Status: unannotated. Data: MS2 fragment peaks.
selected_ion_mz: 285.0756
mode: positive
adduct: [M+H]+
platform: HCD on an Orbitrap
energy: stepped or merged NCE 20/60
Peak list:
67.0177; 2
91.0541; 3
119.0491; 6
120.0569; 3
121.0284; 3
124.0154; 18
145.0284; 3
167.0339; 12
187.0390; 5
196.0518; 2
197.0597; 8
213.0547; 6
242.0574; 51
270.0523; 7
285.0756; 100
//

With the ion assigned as [M+H]+, the free molecule has mass 285.0756 - 1.0073 = 284.0683.
25 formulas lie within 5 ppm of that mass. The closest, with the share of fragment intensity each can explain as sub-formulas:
C14H14F2O2S +0.2 ppm, 92%
C16H12O5 -0.5 ppm, 100%
C7H14FN4O5P -0.9 ppm, 98%
C10H13N4O4P +3.1 ppm, 94%
C9H9FN6O4 +4.9 ppm, 94%
Tie-break: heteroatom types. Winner C16H12O5 (-0.5 ppm, RDBE 11); runner-up C7H14FN4O5P needs more element kinds.
Which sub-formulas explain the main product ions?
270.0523 C15H10O5+, loss of a methyl radical (CH3)
242.0574 C14H10O4+, loss of C2H3O
145.0284 C9H5O2+, loss of C7H8O3
119.0491 C8H7O+, loss of C8H6O4
Fragment-to-structure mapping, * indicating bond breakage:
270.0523 *Oc1cc(O)c2c(=O)cc(-c3ccc(O)cc3)oc2c1
Final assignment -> Genkwanin, C16H12O5, COc1cc(O)c2c(=O)cc(-c3ccc(O)cc3)oc2c1
Predicted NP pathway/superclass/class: Shikimates and Phenylpropanoids > Flavonoids
Producer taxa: Salvia rosmarinus, Daphne genkwa and others
